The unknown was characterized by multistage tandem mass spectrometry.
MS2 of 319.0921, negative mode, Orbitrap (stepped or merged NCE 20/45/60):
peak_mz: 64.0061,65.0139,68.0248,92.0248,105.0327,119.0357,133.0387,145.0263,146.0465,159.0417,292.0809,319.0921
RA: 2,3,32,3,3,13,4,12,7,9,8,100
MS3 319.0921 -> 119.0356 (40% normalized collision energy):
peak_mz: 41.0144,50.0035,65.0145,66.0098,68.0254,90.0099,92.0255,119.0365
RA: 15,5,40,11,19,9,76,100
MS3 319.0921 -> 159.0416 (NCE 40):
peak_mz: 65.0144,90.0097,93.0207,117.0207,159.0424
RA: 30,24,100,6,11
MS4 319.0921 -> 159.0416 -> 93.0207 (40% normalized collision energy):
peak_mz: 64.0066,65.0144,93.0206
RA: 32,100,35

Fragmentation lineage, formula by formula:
C14H10F3N6- -(C8H7F3)-> C6H3N6-
{"adduct": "[M-H]-", "formula": "C14H11F3N6", "smiles": "FC(F)(F)c1cccc(CNc2cc(-n3cncn3)ncn2)c1"}
